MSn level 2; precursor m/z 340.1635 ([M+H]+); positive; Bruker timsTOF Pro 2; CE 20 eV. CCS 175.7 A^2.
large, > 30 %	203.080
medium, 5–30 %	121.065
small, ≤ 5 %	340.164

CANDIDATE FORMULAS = C17H20F3N3O (+1.1 ppm), C15H25F3NO2P (-3.8 ppm), C16H28Cl2FNO (+8.9 ppm); 45 CHNOPSFCl formulas within 10 ppm
FORMULA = C17H20F3N3O
FRAGMENTS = 203.080 C9H10F3N2+, 121.065 C8H9O+
SMILES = COc1ccccc1CNCc1c(C(F)(F)F)nc2n1CCCC2
NAME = [(2-methoxyphenyl)methyl]({[2-(trifluoromethyl)-5H,6H,7H,8H-imidazo[1,2-a]pyridin-3-yl]methyl})amine
